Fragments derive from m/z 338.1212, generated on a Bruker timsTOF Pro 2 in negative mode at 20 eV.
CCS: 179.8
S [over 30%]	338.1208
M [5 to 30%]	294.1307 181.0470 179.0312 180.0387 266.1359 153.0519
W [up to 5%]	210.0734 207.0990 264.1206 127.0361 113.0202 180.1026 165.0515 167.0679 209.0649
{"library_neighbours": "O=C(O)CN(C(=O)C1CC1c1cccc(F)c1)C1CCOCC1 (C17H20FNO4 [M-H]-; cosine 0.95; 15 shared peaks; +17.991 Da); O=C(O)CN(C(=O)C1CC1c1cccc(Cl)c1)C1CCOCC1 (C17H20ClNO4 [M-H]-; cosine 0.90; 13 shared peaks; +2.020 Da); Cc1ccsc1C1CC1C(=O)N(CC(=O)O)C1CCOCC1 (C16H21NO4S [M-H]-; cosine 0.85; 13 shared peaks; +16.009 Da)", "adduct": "[M-H]-", "candidate_formulas": "C17H19F2NO4 (+0.8 ppm), C13H18FN7OS (+2.1 ppm), C15H24F3NS2 (-5.2 ppm), C15H18F5NO2 (+8.0 ppm); 54 CHNOPSFCl formulas within 10 ppm", "formula": "C17H19F2NO4", "precursor_ion": "C17H18F2NO4-", "smiles": "O=C(O)CN(C(=O)C1CC1c1ccc(F)c(F)c1)C1CCOCC1"}
